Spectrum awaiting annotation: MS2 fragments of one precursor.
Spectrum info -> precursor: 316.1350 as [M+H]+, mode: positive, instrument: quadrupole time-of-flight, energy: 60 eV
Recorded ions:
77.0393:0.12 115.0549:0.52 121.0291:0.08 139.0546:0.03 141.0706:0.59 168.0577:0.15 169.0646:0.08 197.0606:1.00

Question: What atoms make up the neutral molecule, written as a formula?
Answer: C18H18FNO3
Question: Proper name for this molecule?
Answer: [3-fluoro-1-(2-phenoxybenzoyl)pyrrolidin-3-yl]methanol
Question: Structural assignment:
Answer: O=C(c1ccccc1Oc1ccccc1)N1CCC(F)(CO)C1
